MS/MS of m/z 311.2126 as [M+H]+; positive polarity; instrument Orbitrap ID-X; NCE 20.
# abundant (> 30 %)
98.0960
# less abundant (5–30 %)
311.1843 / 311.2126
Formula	C20H26N2O
Smiles	c1ccc(COc2cccc(CNCC3CCNCC3)c2)cc1
